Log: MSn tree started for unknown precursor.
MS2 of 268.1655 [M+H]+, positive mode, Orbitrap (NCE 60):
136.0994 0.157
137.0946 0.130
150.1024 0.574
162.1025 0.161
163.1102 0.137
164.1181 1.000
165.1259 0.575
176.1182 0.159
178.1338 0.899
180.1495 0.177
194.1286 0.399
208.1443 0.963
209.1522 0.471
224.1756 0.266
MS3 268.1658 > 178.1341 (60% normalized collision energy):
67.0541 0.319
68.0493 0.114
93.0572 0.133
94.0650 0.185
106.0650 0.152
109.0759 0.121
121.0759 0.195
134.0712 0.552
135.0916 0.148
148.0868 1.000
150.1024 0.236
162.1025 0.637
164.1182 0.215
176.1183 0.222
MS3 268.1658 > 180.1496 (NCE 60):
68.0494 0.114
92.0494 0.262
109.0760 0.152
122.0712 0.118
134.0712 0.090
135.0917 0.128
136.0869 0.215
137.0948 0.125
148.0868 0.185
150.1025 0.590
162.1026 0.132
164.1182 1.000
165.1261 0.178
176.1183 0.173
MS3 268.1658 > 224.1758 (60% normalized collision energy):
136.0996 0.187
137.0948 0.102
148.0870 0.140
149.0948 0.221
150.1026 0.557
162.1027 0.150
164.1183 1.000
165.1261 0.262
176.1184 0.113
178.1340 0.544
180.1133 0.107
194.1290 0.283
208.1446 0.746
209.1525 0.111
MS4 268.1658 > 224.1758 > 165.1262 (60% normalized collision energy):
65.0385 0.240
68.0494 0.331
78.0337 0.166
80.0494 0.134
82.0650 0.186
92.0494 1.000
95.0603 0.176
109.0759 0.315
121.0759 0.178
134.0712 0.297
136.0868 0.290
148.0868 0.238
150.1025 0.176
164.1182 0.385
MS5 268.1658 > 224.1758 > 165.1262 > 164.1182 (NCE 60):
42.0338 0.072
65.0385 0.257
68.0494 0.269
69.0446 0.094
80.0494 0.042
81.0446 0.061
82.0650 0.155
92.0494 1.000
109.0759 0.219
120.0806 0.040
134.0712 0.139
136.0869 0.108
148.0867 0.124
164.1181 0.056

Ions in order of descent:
C13H22N3O3+ -(C3H6O3)-> C10H16N3+
C13H22N3O3+ -(C3H4O3)-> C10H18N3+
C13H22N3O3+ -(CO2)-> C12H22N3O+ -(C3H7O)-> C9H15N3+ -(H)-> C9H14N3+
{"formula": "C13H21N3O3", "smiles": "CCN(CCO)c1cc(C(C)(C)C)nc(C(=O)O)n1"}
